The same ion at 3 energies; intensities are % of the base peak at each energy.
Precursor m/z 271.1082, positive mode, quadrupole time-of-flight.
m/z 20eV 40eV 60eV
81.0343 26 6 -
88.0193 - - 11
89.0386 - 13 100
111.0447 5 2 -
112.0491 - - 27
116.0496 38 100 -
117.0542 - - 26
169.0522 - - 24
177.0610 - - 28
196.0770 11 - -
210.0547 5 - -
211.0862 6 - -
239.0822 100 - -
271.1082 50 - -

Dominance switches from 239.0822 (C14H11N2O2+) to 89.0386 (C7H5+) across the collision energy range.
1. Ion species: [M+H]+
2. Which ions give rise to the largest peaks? 239.0822 C14H11N2O2+; 196.0770 C13H10NO+; 169.0522 C11H7NO+; 116.0496 C8H6N+; 89.0386 C7H5+; 88.0193 C6H2N+; 81.0343 C5H5O+
3. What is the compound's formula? C15H14N2O3
4. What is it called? N-[(4-cyanophenyl)methyl]-5-(methoxymethyl)furan-2-carboxamide
5. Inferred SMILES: COCc1ccc(C(=O)NCc2ccc(C#N)cc2)o1
